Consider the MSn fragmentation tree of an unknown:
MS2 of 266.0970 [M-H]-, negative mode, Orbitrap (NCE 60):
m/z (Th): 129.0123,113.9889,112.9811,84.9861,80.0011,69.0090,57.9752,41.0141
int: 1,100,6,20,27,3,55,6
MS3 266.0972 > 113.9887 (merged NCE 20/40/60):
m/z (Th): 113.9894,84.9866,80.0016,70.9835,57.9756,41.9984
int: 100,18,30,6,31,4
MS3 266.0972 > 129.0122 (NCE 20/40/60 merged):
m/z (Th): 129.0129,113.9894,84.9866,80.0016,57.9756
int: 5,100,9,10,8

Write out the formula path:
C12H16N3O2S- -(C9H14NO)-> C3H2N2OS-
C12H16N3O2S- -(C8H11NO)-> C4H5N2OS-
Which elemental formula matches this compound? C12H17N3O2S. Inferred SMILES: COc1cnc(NC(=O)NCC2CC=CCC2)s1.
